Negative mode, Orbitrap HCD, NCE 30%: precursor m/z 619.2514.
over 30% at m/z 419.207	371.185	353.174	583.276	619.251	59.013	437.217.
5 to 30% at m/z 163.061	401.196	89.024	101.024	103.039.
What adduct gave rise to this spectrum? [M+Cl]-. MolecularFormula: C29H44O12. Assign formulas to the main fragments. 583.276 C29H43O12-; 419.207 C23H31O7-; 59.013 C2H3O2-. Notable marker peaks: 59.013 = acetate or sugar cross-ring ion. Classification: Steroid lactones. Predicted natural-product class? Terpenoids > Steroids. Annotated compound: ouabain. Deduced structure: CC1OC(OC2CC(O)C3(CO)C4C(O)CC5(C)C(C6=CC(=O)OC6)CCC5(O)C4CCC3(O)C2)C(O)C(O)C1O. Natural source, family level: Apocynaceae.
